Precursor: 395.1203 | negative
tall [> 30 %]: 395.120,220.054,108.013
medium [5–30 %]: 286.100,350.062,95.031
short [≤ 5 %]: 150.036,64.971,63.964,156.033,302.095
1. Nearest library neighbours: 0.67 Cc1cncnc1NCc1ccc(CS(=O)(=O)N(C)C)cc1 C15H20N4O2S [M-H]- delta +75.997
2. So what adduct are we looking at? [M-H]-
3. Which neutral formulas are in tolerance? C16H29Cl2F3OS (+1.9 ppm), C17H21FN4O4S (+2.1 ppm), C18H30Cl2O3S (-4.3 ppm), C17H24ClF3N2OS (+6.5 ppm), C24H25ClOS (-9.8 ppm); 172 CHNOPSFCl formulas within 10 ppm
4. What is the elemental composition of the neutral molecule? C17H21FN4O4S
5. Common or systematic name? 1-[1-(2-fluorophenyl)-4-hydroxy-1H-pyrazole-3-carbonyl]-N,N-dimethylpiperidine-3-sulfonamide
6. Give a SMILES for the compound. CN(C)S(=O)(=O)C1CCCN(C(=O)c2nn(-c3ccccc3F)cc2O)C1
7. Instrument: Bruker timsTOF Pro 2
8. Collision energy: 20/40/60 eV combined
9. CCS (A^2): 191.1
